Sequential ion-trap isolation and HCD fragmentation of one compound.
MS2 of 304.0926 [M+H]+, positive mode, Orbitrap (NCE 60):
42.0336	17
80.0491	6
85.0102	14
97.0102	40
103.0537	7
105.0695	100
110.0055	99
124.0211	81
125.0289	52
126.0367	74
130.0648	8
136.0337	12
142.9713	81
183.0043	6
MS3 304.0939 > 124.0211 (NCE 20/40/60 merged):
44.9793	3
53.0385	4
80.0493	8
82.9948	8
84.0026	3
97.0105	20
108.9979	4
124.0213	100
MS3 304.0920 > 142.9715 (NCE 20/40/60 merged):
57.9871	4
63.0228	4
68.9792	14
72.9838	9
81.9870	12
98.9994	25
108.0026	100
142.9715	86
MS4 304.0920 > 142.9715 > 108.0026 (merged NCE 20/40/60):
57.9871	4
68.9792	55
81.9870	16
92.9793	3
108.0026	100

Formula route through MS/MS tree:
C15H18N3S2+ -(C9H12N2S)-> C6H6NS+
{"formula": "C15H17N3S2", "name": "1-(2-thienyl)ethanone N-(2-phenylethyl)thiosemicarbazone", "smiles": "CC(=NNC(=S)NCCc1ccccc1)c1cccs1"}
